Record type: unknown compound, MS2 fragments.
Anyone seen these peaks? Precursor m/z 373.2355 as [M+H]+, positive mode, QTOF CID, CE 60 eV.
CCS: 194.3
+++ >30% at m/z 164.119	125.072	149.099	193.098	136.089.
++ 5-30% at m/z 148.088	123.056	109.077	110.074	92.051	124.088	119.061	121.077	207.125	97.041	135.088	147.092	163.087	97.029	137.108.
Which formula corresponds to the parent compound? C19H28N6O2
Putative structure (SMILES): CCc1nc(C2CCN(C(=O)C3CCOC3c3nccn3CC)CC2)n[nH]1
Name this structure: 4-(5-ethyl-1H-1,2,4-triazol-3-yl)-1-[(2R,3R)-2-(1-ethyl-1H-imidazol-2-yl)oxolane-3-carbonyl]piperidine
